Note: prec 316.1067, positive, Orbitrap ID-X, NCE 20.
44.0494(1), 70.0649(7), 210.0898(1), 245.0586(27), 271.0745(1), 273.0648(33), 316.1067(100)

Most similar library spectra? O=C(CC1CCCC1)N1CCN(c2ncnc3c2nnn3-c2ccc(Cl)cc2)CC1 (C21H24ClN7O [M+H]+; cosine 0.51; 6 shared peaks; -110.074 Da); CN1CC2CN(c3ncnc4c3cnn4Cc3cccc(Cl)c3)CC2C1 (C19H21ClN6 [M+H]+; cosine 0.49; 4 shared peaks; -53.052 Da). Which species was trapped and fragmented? [M+H]+. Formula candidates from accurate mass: C14H14ClN7 (-1.6 ppm), C12H23Cl2NO4 (-3.1 ppm), C12H18N3O5P (+3.2 ppm); 27 CHNOPSFCl formulas within 5 ppm. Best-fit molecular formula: C14H14ClN7. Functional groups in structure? secondary amine; benzene ring; piperazine; pyrimidine; aryl chloride. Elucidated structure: Clc1ccc(-n2nnc3c(N4CCNCC4)ncnc32)cc1.
